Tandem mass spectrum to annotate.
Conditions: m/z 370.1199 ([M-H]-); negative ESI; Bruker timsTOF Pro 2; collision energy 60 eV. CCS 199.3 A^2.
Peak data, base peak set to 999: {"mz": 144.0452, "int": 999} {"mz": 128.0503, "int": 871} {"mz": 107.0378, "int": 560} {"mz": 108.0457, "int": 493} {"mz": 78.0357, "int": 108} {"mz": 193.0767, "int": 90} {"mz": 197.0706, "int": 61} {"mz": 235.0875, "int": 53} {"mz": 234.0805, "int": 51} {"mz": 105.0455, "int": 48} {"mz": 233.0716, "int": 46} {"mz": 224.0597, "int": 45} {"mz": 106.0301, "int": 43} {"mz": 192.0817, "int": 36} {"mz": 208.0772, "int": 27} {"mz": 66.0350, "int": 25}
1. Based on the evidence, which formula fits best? C22H17N3O3
2. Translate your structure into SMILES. Cc1ccc(C(=O)Nc2ccc(Oc3ccnc4ccccc34)cc2)c(=O)[nH]1
